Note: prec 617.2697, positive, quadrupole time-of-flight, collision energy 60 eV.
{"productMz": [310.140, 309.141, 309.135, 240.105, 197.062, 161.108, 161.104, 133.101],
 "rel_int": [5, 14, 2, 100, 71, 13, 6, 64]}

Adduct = [2M+H]+
Formula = C14H20N4O2S
Fragments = 240.105 C12H18NO2S+, 197.062 C10H13O2S+, 133.101 C10H13+
Groups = sulfonamide, benzene ring
Smiles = CC(C)(C)c1ccc(S(=O)(=O)NCCn2cnnc2)cc1
